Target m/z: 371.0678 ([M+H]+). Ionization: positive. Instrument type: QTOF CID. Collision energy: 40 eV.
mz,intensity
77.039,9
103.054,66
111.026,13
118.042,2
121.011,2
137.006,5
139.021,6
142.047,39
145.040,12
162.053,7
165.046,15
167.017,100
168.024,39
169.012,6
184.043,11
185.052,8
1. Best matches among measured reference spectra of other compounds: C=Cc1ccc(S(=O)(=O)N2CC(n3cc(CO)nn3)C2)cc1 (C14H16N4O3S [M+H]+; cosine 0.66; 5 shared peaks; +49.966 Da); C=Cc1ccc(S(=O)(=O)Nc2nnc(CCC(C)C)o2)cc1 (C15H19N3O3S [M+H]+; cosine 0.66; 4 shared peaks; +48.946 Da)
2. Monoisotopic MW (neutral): 370.0599
3. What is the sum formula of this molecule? C16H13F3N2O3S
4. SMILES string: O=C(Nc1ccccc1C(F)(F)F)NC1CS(=O)(=O)c2ccccc21
